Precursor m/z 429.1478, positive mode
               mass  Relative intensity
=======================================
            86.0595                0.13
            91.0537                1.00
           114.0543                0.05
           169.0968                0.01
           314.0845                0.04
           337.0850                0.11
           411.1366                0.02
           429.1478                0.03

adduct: [M+H]+
neutral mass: 428.1406
formula: C22H24N2O5S
precursor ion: C22H25N2O5S+
fragments: 337.0850 C15H17N2O5S+; 314.0845 C17H16NO3S+; 114.0543 C5H8NO2+; 91.0537 C7H7+; 86.0595 C4H8NO+
smiles: CCN1C(C(=O)N2CCOCC2)=C(OCc2ccccc2)c2ccccc2S1(=O)=O
instrument: Orbitrap ID-X
collision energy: NCE 15
